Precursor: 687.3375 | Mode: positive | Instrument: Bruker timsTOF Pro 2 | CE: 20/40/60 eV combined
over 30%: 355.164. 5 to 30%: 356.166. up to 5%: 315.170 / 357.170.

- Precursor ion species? [2M+Na]+
- Monoisotopic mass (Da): 332.1736
- Composition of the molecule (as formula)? C18H24N2O4
- Give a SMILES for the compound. C1CN(C(=O)c2ccc3c(c2)CC(C)O3)C(COC)(C(=O)NC)C1
